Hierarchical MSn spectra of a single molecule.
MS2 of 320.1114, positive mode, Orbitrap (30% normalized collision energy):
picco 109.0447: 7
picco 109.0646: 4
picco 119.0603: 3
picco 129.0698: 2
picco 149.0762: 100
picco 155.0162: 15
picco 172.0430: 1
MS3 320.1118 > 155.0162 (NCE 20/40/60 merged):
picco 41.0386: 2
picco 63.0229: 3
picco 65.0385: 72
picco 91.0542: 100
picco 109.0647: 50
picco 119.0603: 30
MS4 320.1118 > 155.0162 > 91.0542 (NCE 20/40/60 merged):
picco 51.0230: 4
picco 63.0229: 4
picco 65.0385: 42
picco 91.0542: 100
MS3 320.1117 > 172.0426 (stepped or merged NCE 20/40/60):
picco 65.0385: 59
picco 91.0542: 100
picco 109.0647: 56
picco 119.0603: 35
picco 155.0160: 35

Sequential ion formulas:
C17H19FNO2S+ -(C10H12FN)-> C7H7O2S+ -(O2S)-> C7H7+
C17H19FNO2S+ -(C10H9F)-> C7H10NO2S+
adduct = [M+H]+
formula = C17H18FNO2S
smiles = Cc1ccc(S(=O)(=O)N2CCCC2c2ccc(F)cc2)cc1
name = Ro 67-7476
